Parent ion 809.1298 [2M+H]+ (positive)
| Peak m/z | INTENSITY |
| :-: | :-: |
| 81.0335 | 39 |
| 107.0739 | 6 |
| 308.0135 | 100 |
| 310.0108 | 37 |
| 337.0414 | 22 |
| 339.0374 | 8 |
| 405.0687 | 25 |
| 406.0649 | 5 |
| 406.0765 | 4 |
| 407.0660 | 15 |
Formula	C19H17ClN2O4S
Groups	amide; aniline nitrogen; sulfonamide; benzene ring; furan; aryl chloride
Smiles	CN(c1ccccc1)S(=O)(=O)c1ccc(Cl)c(C(=O)NCc2ccco2)c1
Instrument	Bruker timsTOF Pro 2
Collision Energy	40 eV
Ccs	262.6
